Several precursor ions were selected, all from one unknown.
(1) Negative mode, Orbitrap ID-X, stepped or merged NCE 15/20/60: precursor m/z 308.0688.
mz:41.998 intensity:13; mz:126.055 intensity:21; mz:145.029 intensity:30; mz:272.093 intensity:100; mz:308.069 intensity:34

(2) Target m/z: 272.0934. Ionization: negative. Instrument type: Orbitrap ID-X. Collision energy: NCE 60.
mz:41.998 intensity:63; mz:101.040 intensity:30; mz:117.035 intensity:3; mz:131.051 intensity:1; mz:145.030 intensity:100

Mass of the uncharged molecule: 273.0994 from 308.0688 as [M+Cl]-; 273.1007 from 272.0934 as [M-H]-.
Deduce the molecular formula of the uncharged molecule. C15H15NO4. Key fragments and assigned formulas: from the [M+Cl]- precursor, 272.093 C15H14NO4-, 145.029 C9H5O2-, 126.055 C6H8NO2-, 41.998 CNO-. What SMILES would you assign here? N(CC1(O)CCC1)C(=O)c1cc(=O)c2ccccc2o1. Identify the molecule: N-[(1-hydroxycyclobutyl)methyl]-4-oxo-4H-chromene-2-carboxamide.
